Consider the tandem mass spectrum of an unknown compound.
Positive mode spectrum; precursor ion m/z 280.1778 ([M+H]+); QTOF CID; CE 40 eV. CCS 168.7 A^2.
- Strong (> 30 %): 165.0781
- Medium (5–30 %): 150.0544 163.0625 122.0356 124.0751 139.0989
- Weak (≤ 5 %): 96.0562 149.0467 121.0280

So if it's [M+H]+, the molecule itself is 280.1778 - 1.0073 = 279.1705 Da.
9 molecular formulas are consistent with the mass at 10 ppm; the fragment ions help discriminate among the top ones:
C13H21N5O2 +3.6 ppm, 100%
C13H29NOS2 +5.3 ppm, 82%
C8H22ClN9 +6.6 ppm, 89%
C13H21N5O2 explains the most fragment signal, so it is taken as the formula (+3.6 ppm, 6 rings plus double bonds).
Which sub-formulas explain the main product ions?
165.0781 C7H9N4O+, loss of C6H13NO
163.0625 C7H7N4O+, loss of C6H15NO
139.0989 C6H11N4+, loss of C7H11NO2
124.0751 C7H10NO+, loss of C6H12N4O
122.0356 C5H4N3O+, loss of C8H18N2O
We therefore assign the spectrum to COCC1(NC(=O)Nc2cnc(N(C)C)nc2)CCC1, a compound of formula C13H21N5O2.
